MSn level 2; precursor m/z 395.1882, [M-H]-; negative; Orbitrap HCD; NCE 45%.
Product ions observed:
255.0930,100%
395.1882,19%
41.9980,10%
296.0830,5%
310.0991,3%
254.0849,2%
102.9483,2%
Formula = C22H25FN4O2
Fragments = 41.9980 CNO-
Smiles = Cc1[nH]c(C=C2C(=O)Nc3ccc(F)cc32)c(C)c1C(=O)NCCN1CCCC1
Name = Toceranib
